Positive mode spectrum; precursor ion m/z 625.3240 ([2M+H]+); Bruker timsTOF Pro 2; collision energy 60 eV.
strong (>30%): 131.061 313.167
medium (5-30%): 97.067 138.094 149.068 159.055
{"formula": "C17H20N4O2", "fragments": "313.167 C17H21N4O2+; 159.055 C9H7N2O+; 131.061 C8H7N2+", "smiles": "Cc1noc(C)c1C(C)CNC(=O)Cc1c[nH]c2ncccc12"}
